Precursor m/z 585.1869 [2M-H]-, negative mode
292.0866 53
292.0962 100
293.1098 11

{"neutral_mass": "293.0976", "formula": "C14H13F2N3O2", "instrument": "Bruker timsTOF Pro 2", "collision_energy": "40 eV", "ccs": "228.1"}
